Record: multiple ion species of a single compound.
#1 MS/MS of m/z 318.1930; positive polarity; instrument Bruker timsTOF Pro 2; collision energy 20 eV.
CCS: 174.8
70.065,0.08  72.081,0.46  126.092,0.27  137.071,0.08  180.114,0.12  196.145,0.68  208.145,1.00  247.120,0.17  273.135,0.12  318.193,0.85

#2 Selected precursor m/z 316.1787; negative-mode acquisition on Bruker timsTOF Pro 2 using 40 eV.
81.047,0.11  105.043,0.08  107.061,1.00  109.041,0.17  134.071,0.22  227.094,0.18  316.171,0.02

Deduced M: 317.1857 from 318.1930 as [M+H]+; 317.1860 from 316.1787 as [M-H]-.
Q: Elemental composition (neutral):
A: C16H23N5O2
Q: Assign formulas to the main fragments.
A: from the [M+H]+ precursor, 247.120 C12H15N4O2+, 208.145 C11H18N3O+, 196.145 C10H18N3O+, 126.092 C7H12NO+, 72.081 C4H10N+
Q: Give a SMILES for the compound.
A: CCN1CCOC(CNC(=O)c2ccc[nH]2)C1c1cnn(C)c1
